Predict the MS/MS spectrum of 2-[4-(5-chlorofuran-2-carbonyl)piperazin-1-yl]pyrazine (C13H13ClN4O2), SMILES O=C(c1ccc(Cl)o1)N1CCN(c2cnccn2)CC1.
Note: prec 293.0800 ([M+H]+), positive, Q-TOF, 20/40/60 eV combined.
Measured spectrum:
mz 72.9845 abund 8
mz 122.0718 abund 4
mz 128.9744 abund 100
mz 163.0983 abund 4
mz 172.0167 abund 12
mz 191.0938 abund 14
mz 250.0384 abund 6
mz 293.0809 abund 63
